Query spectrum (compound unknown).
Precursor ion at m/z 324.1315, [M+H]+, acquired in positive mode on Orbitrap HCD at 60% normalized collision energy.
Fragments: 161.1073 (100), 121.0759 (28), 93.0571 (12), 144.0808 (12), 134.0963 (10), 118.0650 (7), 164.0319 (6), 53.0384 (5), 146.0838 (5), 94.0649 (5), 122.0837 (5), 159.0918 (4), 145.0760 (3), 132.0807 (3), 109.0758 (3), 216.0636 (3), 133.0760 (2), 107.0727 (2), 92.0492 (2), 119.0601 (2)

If [M+H]+ is correct, the neutral compound is 324.1315 - 1.0073 = 323.1242 Da.
Of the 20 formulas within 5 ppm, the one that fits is C16H16F3N3O (-1.0 ppm, RDBE 9).
Annotated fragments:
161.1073 C10H13N2+, loss of C6H4F3NO
144.0808 C10H10N+, loss of C6H7F3N2O
134.0963 C9H12N+, loss of C7H5F3N2O
121.0759 C7H9N2+, loss of C9H8F3NO
93.0571 C6H7N+, loss of C10H10F3N2O
The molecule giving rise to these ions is Cc1cc(N2CCC(Oc3ccc(C(F)(F)F)cn3)C2)ccn1 (C16H16F3N3O).
